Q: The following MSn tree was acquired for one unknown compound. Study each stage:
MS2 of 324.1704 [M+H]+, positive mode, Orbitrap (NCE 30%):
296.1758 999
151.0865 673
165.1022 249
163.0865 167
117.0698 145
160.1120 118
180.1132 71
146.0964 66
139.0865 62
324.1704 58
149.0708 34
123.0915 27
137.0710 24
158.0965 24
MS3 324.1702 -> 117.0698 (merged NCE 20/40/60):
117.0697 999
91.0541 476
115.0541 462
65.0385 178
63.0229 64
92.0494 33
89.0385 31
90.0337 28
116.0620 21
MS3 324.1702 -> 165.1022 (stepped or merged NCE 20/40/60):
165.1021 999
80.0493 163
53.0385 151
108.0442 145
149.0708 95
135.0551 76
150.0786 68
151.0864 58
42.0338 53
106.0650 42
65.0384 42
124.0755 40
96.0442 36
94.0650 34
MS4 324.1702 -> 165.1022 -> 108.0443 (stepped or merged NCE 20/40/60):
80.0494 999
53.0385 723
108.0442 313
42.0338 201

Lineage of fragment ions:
C19H22N3O2+ -(C10H13N3O2)-> C9H9+
C19H22N3O2+ -(C10H9NO)-> C9H13N2O+ -(C3H7N)-> C6H6NO+
FORMULA	C19H21N3O2
SMILES	COc1cc(N2CCN(C3Cc4ccccc4C3)CC2=O)ccn1
